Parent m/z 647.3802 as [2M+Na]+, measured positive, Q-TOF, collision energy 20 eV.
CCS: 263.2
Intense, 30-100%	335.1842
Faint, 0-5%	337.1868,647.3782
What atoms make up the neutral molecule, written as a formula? C18H24N4O.
